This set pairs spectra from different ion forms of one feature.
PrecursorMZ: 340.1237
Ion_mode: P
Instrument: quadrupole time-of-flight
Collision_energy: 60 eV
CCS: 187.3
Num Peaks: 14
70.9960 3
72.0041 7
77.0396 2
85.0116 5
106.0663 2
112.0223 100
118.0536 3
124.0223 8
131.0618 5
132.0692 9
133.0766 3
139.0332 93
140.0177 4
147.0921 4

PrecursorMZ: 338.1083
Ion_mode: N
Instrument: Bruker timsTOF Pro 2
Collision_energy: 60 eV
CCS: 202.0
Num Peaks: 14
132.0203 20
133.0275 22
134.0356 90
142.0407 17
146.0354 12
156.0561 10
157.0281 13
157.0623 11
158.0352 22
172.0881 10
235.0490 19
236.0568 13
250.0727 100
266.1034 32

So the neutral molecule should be 339.1164 from 340.1237 as [M+H]+; 339.1156 from 338.1083 as [M-H]-.
Which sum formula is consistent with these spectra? C17H17N5OS. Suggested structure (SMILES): C1CC1c1cnn(C)c1C=Cc1ncc(-c2nc(C)cs2)c(=O)[nH]1. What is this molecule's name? 2-[2-(4-cyclopropyl-1-methyl-1H-pyrazol-5-yl)ethenyl]-5-(4-methyl-1,3-thiazol-2-yl)-3,4-dihydropyrimidin-4-one.
